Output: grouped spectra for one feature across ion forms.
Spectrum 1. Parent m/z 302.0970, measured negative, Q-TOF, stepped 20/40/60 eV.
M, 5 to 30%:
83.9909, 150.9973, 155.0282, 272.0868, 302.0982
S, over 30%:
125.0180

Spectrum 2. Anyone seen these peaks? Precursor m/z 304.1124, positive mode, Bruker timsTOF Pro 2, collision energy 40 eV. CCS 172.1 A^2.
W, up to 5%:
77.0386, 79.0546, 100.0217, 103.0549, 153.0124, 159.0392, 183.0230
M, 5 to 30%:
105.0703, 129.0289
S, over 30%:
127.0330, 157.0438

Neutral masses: 303.1043 from 302.0970 as [M-H]-, 303.1051 from 304.1124 as [M+H]+.
{"formula": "C15H17N3O2S", "fragments": "from the [M+H]+ precursor, 157.0438 C6H9N2OS+, 153.0124 C6H5N2OS+, 127.0330 C5H7N2S+, 105.0703 C8H9+", "smiles": "Cc1cccc(CNC(=O)Nc2nc3c(s2)COCC3)c1"}
